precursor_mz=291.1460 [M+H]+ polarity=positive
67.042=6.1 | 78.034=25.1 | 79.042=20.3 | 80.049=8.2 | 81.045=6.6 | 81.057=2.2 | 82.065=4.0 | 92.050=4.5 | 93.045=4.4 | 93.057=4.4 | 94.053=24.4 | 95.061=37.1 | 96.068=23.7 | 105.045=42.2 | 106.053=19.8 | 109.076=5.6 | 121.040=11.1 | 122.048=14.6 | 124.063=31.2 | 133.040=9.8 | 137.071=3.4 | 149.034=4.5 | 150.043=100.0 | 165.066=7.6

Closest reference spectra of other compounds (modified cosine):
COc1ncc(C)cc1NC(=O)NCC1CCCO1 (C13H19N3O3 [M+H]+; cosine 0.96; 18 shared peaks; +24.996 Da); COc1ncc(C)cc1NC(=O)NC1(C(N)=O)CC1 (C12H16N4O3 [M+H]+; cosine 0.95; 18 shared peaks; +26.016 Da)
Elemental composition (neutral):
C14H18N4O3
Key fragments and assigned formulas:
150.043 C7H6N2O2+, 124.063 C6H8N2O+, 105.045 C6H5N2+, 95.061 C5H7N2+, 78.034 C5H4N+
Tentative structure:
CCc1onc(C)c1NC(=O)Nc1cc(C)cnc1OC
MS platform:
Bruker timsTOF Pro 2
Which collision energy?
60 eV
Collision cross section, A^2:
171.2
